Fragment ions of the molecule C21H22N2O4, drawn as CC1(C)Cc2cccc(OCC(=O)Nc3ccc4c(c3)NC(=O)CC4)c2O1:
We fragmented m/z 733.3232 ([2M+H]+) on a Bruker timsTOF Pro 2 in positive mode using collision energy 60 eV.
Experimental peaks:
intense at m/z 135.0444 163.0864 175.0869 177.0914.
moderate at m/z 164.0856 367.1656.
CCS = 274.6
